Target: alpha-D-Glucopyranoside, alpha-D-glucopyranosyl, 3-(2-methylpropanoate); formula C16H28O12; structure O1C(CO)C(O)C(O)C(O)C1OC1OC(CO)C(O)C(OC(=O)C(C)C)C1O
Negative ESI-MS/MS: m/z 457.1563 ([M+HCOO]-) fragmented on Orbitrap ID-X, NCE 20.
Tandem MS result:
msms = [(44.9980, 4, "CHO2-"), (87.0086, 7, "C3H3O3-"), (87.0450, 65, "C4H7O2-"), (89.0243, 2, "C3H5O3-"), (101.0243, 3, "C4H5O3-"), (113.0244, 3, "C5H5O3-"), (125.0243, 2, "C6H5O3-"), (143.0349, 7, "C6H7O4-"), (161.0456, 4, "C6H9O5-"), (179.0559, 3, "C6H11O6-"), (323.0966, 100, "C12H19O10-"), (411.1490, 44, "C16H27O12-")]
